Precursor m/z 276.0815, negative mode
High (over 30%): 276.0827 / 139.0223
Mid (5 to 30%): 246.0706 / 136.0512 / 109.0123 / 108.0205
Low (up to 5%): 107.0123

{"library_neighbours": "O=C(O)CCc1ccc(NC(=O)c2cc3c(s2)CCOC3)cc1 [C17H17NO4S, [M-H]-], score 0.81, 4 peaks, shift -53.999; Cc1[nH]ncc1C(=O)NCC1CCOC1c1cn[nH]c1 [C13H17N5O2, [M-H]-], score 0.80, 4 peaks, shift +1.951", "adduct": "[M-H]-", "candidate_formulas": "C13H15N3O2S (+1.0 ppm), C6H18ClFN5O2P (+6.2 ppm), C15H16ClNO2 (+6.6 ppm); 32 CHNOPSFCl formulas within 10 ppm", "formula": "C13H15N3O2S", "smiles": "C(=O)(Nc1cnn(CC)c1)c1cc2c(s1)CCOC2", "instrument": "Bruker timsTOF Pro 2", "collision_energy": "20 eV", "ccs": "171.4"}
